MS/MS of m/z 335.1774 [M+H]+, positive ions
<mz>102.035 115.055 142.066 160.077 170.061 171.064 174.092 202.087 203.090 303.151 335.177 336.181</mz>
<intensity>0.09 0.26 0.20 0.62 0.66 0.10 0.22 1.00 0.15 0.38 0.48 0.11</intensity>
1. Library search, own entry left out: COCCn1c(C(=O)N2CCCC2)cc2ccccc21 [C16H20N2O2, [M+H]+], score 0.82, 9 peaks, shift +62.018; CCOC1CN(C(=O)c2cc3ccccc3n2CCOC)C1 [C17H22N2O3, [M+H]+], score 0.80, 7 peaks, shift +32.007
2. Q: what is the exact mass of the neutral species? 334.1693
3. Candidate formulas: C16H28FO4P (-2.4 ppm), C18H23FN2O3 (+2.6 ppm), C12H24FN6O2P (+5.6 ppm), C13H23F5N2O2 (+6.4 ppm), C16H23ClN6 (+8.5 ppm); 40 CHNOPSFCl formulas within 10 ppm
4. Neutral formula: C18H23FN2O3
5. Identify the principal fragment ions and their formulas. 202.087 C12H12NO2+; 170.061 C11H8NO+; 160.077 C7H11FNO2+
6. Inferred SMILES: COCCn1c(C(=O)N2CCCOC(CF)C2)cc2ccccc21
7. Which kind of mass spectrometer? Bruker timsTOF Pro 2
8. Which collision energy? stepped 20/40/60 eV
9. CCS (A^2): 176.6
